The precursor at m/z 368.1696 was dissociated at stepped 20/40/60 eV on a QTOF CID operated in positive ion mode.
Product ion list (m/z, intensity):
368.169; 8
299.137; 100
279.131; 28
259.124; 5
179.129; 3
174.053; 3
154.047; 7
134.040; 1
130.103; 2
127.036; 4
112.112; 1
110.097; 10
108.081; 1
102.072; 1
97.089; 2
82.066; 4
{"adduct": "[M+H]+", "formula": "C17H20F3N5O", "smiles": "O=C(CN1CCC(Cn2ccnn2)CC1)Nc1ccccc1C(F)(F)F"}
